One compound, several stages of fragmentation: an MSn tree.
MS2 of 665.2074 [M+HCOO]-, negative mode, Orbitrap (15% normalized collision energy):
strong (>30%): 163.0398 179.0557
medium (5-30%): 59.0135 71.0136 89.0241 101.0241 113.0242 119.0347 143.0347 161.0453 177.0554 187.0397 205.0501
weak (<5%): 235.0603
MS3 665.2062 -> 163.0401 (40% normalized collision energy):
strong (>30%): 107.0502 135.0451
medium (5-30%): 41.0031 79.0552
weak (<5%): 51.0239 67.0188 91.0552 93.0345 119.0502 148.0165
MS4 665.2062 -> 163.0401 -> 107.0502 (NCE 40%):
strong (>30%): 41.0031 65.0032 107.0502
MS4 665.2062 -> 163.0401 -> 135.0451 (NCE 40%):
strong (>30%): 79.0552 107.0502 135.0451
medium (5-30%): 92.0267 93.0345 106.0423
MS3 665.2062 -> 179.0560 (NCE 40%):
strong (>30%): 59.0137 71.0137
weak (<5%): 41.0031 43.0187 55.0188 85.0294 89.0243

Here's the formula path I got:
C31H37O16- -(C22H30O13)-> C9H7O3- -(C2O2)-> C7H7O-
C31H37O16- -(C22H30O13)-> C9H7O3- -(CO)-> C8H7O2-
C31H37O16- -(C25H26O10)-> C6H11O6-
formula: C30H36O14
class: Lipids and lipid-like molecules > Prenol lipids > Terpene glycosides
smiles: CC1=CC(=O)C2(OC3OC(C)C(O)C(O)C3OC(=O)C=Cc3ccccc3)C=COC(OC3OC(CO)C(O)C(O)C3O)C12
